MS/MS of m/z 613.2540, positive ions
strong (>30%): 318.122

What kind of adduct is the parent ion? [2M+Na]+
Proposed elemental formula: C17H17N3O2
MS2 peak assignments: 318.122 C17H17N3NaO2+
Instrument: Bruker timsTOF Pro 2
Energy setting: 20 eV
CCS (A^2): 230.6
